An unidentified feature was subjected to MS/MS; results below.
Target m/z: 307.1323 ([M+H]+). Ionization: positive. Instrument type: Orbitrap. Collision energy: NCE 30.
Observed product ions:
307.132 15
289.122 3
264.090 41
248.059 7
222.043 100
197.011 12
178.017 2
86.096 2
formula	C15H19ClN4O
name	1-{6-CHLOROIMIDAZO[1,2-A]PYRIDINE-2-CARBONYL}-4-PROPYLPIPERAZINE
smiles	CCCN1CCN(C(=O)c2cn3cc(Cl)ccc3n2)CC1
